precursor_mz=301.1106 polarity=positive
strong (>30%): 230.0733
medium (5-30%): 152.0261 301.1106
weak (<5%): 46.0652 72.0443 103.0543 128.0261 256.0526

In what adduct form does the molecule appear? [M+H]+. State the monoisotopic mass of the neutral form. 300.1029. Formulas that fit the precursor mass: C17H17ClN2O (+1.3 ppm), C13H18FN2O3P (-1.9 ppm), C15H13FN4O2 (+3.6 ppm), C15H22ClO2P (-4.2 ppm), C7H18ClFN8S (-4.8 ppm); 21 CHNOPSFCl formulas within 5 ppm. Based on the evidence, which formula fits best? C17H17ClN2O. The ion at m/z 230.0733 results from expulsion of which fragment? C3H5NO. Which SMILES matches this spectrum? CCN=C1Nc2ccc(Cl)cc2C(C)(c2ccccc2)O1. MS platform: Orbitrap ID-X. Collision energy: 20% (normalized).
